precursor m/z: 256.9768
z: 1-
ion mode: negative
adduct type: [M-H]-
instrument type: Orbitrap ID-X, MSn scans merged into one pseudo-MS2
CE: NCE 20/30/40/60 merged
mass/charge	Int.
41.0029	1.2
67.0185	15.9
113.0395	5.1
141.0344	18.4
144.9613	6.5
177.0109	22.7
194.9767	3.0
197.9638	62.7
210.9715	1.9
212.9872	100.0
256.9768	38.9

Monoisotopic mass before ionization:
257.9850
Identify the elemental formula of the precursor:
C11H7Cl2O3-
Major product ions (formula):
212.9872 C10H7Cl2O-, 197.9638 C9H4Cl2O-, 177.0109 C10H6ClO-, 144.9613 C6H3Cl2-, 141.0344 C10H5O-, 67.0185 C4H3O-
Assignment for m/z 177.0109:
C10H6ClO-
In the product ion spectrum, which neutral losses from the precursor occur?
CO2 (carbon dioxide) to 212.9872
Formula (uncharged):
C11H8Cl2O3
Degrees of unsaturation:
7
Groups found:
carboxylic acid; ketone; benzene ring; aryl chloride
Structure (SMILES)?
O=C(O)C1CC1C(=O)c1ccc(Cl)c(Cl)c1
